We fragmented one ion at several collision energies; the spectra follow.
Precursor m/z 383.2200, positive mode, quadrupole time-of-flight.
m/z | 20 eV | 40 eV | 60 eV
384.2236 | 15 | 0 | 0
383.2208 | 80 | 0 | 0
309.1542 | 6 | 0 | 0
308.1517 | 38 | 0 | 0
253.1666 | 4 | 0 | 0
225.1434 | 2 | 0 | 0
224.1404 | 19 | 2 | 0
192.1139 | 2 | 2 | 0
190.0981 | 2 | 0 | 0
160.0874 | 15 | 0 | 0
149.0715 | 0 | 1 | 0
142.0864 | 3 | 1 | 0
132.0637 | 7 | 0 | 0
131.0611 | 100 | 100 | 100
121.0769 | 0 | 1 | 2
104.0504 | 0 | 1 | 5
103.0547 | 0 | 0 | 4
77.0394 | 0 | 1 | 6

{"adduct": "[M+H]+", "formula": "C20H26N6O2", "smiles": "c1c(C2C(CNCc3cccc4cn[nH]c34)CC(=O)N2CCOC)cnn1C"}
